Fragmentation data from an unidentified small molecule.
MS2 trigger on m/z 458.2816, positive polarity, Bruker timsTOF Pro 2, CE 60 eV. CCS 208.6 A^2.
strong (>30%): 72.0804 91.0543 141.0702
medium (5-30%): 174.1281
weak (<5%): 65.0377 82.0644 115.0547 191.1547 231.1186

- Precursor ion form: [M+H]+
- Candidate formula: C29H35N3O2
- Anyone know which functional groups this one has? amide; tertiary amine; benzene ring; piperidine
- Proposed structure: CC(C)C(NC(=O)Cc1cccc2ccccc12)C(=O)NC1CCN(Cc2ccccc2)CC1
